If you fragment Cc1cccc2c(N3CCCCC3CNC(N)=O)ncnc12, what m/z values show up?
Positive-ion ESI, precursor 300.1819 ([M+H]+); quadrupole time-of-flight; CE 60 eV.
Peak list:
(143.0610 100) C9H7N2+;
(116.0500 49);
(172.0877 47) C10H10N3+;
(184.0874 44) C11H10N3+;
(160.0876 39) C9H10N3+;
(157.0652 27);
(186.1035 22) C11H12N3+;
(198.1032 19) C12H12N3+;
(79.0553 16) C6H7+;
(145.0760 12) C9H9N2+;
(142.0540 12) C9H6N2+
